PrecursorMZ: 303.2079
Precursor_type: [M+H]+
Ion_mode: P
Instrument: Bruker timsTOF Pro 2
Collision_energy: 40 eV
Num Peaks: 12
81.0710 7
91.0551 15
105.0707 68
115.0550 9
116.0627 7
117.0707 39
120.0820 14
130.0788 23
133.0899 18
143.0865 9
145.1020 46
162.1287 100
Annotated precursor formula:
C18H27N2O2+
Fragment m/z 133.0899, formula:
C9H11N+
Elemental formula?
C18H26N2O2
Top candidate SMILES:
Cc1ccccc1C1(CNC(=O)NC2CCC(O)CC2)CC1
What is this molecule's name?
1-(4-hydroxycyclohexyl)-3-{[1-(2-methylphenyl)cyclopropyl]methyl}urea
